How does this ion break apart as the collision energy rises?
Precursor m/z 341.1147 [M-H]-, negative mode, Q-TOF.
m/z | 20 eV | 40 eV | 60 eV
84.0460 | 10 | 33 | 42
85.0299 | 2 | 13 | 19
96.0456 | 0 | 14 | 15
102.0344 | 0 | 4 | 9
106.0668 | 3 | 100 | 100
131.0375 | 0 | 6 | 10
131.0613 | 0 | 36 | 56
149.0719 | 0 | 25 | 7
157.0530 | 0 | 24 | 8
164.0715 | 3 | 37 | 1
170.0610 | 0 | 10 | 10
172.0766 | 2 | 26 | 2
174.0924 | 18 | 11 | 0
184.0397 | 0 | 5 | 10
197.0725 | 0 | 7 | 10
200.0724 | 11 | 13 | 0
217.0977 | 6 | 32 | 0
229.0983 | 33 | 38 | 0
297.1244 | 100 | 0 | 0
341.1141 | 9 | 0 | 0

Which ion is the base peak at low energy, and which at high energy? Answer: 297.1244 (C17H17N2O3-) and 106.0668 (C7H8N-), respectively.
- Annotate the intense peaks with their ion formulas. 297.1244 C17H17N2O3-, 229.0983 C13H13N2O2-, 217.0977 C12H13N2O2-, 200.0724 C12H10NO2-, 197.0725 C12H9N2O-, 184.0397 C11H6NO2-, 174.0924 C11H12NO-, 172.0766 C11H10NO-
- What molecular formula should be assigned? C18H18N2O5
- Structure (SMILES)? c1ccc(N(C)C(=O)C2CC2)c(C(=O)NCc2ccc(C(=O)O)o2)c1
